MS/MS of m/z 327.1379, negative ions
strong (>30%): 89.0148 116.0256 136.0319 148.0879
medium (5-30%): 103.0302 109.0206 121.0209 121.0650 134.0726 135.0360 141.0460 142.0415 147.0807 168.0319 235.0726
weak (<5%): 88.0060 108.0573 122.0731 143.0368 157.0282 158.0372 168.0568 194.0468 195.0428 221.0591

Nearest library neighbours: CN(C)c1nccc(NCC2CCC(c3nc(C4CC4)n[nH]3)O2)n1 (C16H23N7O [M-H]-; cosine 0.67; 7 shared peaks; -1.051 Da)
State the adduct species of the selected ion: [M-H]-
Give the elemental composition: C16H17FN6O
Which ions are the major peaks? 148.0879 C8H10N3-; 142.0415 C8H4N3-; 141.0460 C9H5N2-; 136.0319 C6H3FN3-; 134.0726 C7H8N3-; 116.0256 C6H2N3-; 103.0302 C6H3N2-; 89.0148 C5HN2-
Enter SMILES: N(CC1CCC(c2nc(C3CC3)n[nH]2)O1)c1ncc(C#N)cc1F
Name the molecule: 6-({[(2R,5S)-5-(3-cyclopropyl-1H-1,2,4-triazol-5-yl)oxolan-2-yl]methyl}amino)-5-fluoropyridine-3-carbonitrile
MS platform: Bruker timsTOF Pro 2
Which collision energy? 60 eV
Collision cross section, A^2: 179.8
